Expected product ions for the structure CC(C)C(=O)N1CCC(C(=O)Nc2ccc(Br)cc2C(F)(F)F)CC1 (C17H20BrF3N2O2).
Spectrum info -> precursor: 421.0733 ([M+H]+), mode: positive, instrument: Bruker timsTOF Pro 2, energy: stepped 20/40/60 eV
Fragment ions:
421.0735 100
112.0760 67
351.0320 49
84.0811 12
94.0654 5
182.1179 3
